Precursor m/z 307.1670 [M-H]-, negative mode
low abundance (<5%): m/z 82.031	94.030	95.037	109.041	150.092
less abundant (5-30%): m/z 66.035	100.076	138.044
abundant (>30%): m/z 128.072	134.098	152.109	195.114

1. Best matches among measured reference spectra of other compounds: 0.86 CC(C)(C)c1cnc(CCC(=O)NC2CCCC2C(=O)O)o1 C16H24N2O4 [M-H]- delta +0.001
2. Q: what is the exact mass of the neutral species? 308.1736
3. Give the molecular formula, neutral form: C16H24N2O4
4. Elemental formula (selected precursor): C16H23N2O4-
5. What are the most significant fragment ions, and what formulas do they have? 195.114 C10H15N2O2-, 152.109 C9H14NO-, 134.098 C9H12N-, 128.072 C6H10NO2-, 66.035 C4H4N-
6. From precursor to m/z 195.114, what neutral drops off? C6H8O2
7. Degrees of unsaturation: 6
8. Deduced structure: c1nc(CCC(=O)N2CC(C)C(C(=O)O)C2)oc1C(C)(C)C
9. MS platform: Bruker timsTOF Pro 2
10. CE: 40 eV
11. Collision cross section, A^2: 178.7
